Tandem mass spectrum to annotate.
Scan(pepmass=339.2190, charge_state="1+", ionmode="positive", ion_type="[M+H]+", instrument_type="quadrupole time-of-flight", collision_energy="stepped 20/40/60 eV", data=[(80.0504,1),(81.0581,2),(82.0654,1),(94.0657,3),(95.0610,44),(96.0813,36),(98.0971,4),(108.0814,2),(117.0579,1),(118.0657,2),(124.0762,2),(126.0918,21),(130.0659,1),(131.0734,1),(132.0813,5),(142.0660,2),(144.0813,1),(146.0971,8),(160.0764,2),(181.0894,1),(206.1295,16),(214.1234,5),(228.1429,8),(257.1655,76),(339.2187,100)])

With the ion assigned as [M+H]+, the free molecule has mass 339.2190 - 1.0073 = 338.2117.
Tolerance 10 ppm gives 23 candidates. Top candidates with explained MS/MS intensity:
C20H26N4O +3.1 ppm, 97%
C10H24F2N10O +4.3 ppm, 88%
C13H23FN10 +7.7 ppm, 87%
Formula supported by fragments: C20H26N4O, +3.1 ppm, RDBE 10.
Which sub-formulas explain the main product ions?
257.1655 C16H21N2O+, loss of C4H6N2
206.1295 C11H16N3O+, loss of C9H11N
126.0918 C7H12NO+, loss of C13H15N3
96.0813 C6H10N+, loss of C14H17N3O
95.0610 C5H7N2+, loss of C15H20N2O
Explained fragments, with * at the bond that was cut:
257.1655 *CN1CCC(C(=O)N2c3ccccc3CC2C)CC1
206.1295 *C(=O)C1CCN(Cc2nccn2C)CC1
126.0918 *CN1CCC(C(*)=O)CC1
96.0813 *CN1CCC(*)CC1
All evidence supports C20H26N4O with the connectivity CC1Cc2ccccc2N1C(=O)C1CCN(Cc2nccn2C)CC1.
